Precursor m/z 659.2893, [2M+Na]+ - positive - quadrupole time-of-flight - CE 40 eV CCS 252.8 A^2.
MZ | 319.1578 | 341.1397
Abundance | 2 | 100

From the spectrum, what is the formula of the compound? C16H19FN4O2
